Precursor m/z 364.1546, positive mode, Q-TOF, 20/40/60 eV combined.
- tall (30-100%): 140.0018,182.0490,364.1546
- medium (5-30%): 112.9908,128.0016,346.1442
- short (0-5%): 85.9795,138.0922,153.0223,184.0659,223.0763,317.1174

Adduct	[M+H]+
Formula	C17H22ClN5O2
Smiles	O=C(NCC1CC(=O)N(C2CC2)C1)c1nc(N2CCCC2)ncc1Cl
